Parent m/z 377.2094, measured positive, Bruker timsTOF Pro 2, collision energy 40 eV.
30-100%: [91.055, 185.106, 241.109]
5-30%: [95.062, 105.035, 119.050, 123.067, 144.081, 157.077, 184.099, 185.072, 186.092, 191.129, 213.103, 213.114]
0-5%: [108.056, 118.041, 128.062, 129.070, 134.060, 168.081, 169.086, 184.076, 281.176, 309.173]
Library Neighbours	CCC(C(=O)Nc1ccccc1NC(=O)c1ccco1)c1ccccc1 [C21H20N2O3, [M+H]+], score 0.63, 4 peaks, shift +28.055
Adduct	[M+H]+
Neutral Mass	376.2012
Candidate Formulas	C21H24N6O (+2.6 ppm), C13H28F4N6S (-2.9 ppm), C22H29FO4 (-7.6 ppm), C14H29N6O4P (+8.9 ppm); 57 CHNOPSFCl formulas within 10 ppm
Formula	C21H24N6O
Precursor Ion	C21H25N6O+
Fragments	241.109 C13H13N4O+; 213.114 C12H13N4+; 185.072 C11H9N2O+; 157.077 C10H9N2+; 144.081 C10H10N+; 123.067 C5H7N4+; 119.050 C8H7O+; 91.055 C7H7+
Diagnostic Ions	105.035 = benzoyl; 91.055 = benzyl/tropylium
Groups	amide; benzene ring; pyrazole
Smiles	CC1CC(n2nnc3c2CN(C(=O)c2ccc(Cn4cccn4)cc2)CC3)C1
